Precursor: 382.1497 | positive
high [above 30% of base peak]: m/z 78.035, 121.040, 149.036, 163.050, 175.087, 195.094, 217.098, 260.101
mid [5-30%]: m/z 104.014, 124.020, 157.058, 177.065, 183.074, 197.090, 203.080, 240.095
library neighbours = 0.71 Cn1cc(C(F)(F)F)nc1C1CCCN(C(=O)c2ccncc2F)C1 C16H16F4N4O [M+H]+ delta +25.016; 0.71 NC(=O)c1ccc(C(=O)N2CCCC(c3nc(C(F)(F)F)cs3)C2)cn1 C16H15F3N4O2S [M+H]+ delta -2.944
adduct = [M+H]+
formula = C17H18F3N5O2
smiles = Cn1cc(C(F)(F)F)nc1C1CCCN(C(=O)c2ccc(C(N)=O)nc2)C1
instrument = Bruker timsTOF Pro 2
collision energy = 60 eV
ccs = 187.2
